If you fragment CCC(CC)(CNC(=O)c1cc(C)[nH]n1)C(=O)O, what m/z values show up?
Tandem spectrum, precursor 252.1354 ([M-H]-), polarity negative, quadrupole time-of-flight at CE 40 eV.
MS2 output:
{"peaks": [[136.051, 5], [124.052, 100], [115.076, 6], [106.042, 4], [81.046, 33], [65.015, 4]]}
